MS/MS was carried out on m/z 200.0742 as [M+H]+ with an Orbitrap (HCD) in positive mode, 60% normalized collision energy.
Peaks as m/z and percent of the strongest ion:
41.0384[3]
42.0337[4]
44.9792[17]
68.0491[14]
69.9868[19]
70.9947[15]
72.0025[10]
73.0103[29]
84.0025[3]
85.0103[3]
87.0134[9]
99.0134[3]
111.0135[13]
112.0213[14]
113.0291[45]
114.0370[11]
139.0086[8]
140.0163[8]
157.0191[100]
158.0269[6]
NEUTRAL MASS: 199.0667
FORMULA: C9H13NO2S
RDBE: 4
GROUPS: carboxylic acid, thiazole
SMILES: Cc1nc(CC(C)C)sc1C(=O)O
